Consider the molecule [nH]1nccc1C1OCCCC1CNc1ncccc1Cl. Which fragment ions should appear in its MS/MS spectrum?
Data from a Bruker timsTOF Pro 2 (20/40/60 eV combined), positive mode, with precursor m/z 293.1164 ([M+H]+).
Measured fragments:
#m/e int Annotation
76.0183 0.05 C5H2N+
78.0339 0.04 C5H4N+
80.0497 0.04 C5H6N+
81.0448 0.18 C4H5N2+
105.0447 0.06 C6H5N2+
106.0521 0.02 C6H6N2+
107.0606 0.09 C6H7N2+
111.9950 0.28 C5H3ClN+
135.0920 0.36 C8H11N2+
141.0216 1.00 C6H6ClN2+
153.1026 0.65 C8H13N2O+
165.1025 0.03 C9H13N2O+
293.1169 0.32 C14H18ClN4O+
